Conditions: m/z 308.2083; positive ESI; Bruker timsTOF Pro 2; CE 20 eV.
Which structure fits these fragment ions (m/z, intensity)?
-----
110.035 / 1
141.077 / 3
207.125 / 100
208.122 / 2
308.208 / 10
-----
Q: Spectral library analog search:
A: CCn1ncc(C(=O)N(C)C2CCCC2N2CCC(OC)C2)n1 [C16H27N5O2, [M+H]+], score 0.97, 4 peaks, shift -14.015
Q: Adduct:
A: [M+H]+
Q: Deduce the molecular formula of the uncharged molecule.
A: C15H25N5O2
Q: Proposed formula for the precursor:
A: C15H26N5O2+
Q: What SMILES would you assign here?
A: C1CC(N2CCC(OC)C2)C(N(C)C(=O)c2cnn(C)n2)C1
Q: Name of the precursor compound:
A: N-[(1R,2S)-2-(3-methoxypyrrolidin-1-yl)cyclopentyl]-N,2-dimethyl-2H-1,2,3-triazole-4-carboxamide
